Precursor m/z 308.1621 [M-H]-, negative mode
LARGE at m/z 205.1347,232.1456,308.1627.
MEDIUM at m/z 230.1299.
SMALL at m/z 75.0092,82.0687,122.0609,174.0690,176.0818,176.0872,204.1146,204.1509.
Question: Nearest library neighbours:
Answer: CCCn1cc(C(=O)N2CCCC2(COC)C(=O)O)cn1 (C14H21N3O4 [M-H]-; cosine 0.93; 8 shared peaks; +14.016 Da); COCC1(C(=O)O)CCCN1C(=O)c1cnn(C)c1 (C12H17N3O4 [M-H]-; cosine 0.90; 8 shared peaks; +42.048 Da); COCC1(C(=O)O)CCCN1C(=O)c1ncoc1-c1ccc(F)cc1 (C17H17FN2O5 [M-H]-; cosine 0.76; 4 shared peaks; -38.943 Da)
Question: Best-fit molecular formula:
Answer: C15H23N3O4
Question: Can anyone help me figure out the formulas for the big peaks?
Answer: 232.1456 C13H18N3O-, 230.1299 C13H16N3O-, 205.1347 C12H17N2O-
Question: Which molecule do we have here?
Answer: 2-(methoxymethyl)-1-[1-(2-methylpropyl)-1H-pyrazole-4-carbonyl]pyrrolidine-2-carboxylic acid
Question: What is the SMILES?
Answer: c1c(C(=O)N2CCCC2(COC)C(=O)O)cnn1CC(C)C
Question: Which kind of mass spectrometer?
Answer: Bruker timsTOF Pro 2
Question: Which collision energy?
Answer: 20 eV
Question: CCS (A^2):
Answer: 173.0
